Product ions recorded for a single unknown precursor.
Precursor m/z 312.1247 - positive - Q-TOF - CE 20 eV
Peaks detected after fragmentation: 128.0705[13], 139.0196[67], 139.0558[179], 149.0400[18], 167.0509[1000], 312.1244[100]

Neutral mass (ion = [M+H]+): 312.1247 - 1.0073 = 311.1174 Da.
39 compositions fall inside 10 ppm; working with C15H18FNO5 (+1.7 ppm; RDBE 7).
Identify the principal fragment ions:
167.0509 C9H8FO2+, loss of C6H11NO3
139.0558 C8H8FO+, loss of C7H11NO4
139.0196 C7H4FO2+, loss of C8H15NO3
Here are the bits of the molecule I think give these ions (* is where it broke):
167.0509 *C(=O)c1cccc(F)c1OCC
139.0558 *c1cccc(F)c1OCC
139.0196 *Oc1c(F)cccc1C(*)=O
Hence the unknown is CCOc1c(F)cccc1C(=O)N1CCOC(CC(=O)O)C1, corresponding to C15H18FNO5.
